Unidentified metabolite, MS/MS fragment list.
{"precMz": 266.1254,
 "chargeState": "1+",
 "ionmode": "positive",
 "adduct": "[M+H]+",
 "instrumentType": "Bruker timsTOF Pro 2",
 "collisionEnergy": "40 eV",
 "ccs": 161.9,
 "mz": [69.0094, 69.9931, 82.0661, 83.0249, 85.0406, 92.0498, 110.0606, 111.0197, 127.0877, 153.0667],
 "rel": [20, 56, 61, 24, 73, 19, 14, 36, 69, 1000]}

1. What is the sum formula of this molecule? C11H15N5O3
2. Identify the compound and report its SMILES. O=C(NCc1nc(C)no1)Nc1cc(C(C)C)on1
